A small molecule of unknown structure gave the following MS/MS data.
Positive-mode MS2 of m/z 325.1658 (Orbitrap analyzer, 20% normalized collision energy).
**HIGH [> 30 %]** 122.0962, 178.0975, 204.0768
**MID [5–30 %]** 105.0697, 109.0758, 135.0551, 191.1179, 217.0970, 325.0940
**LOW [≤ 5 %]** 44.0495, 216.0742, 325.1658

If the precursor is [M+H]+, then M = 325.1658 - 1.0073 = 324.1585 Da.
We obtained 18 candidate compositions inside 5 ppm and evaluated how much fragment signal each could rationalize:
C18H20N4O2 -0.3 ppm, 99%
C9H22FN8O2P -0.7 ppm, 61%
C13H21ClN8 +2.3 ppm, 67%
C15H21FN4O3 -3.8 ppm, 99%
C11H17FN10O +4.4 ppm, 68%
Tie-break: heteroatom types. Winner C18H20N4O2 (-0.3 ppm, RDBE 11); runner-up C15H21FN4O3 needs more element kinds.
Consistent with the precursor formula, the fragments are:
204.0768 C10H10N3O2+, loss of C8H11N
191.1179 C11H15N2O+, loss of C7H6N2O
178.0975 C9H12N3O+, loss of C9H9NO
135.0551 C7H7N2O+, loss of C11H14N2O
122.0962 C8H12N+, loss of C10H9N3O2
Cleaved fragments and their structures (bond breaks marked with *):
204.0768 *C(=O)NCCn1cc(-c2ccco2)cn1
191.1179 *CCNC(=O)NCCc1ccccc1
178.0975 *NCCn1cc(-c2ccco2)cn1
135.0551 *n1cc(-c2ccco2)cn1
The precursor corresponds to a C18H20N4O2 species with structure O=C(NCCc1ccccc1)NCCn1cc(-c2ccco2)cn1.
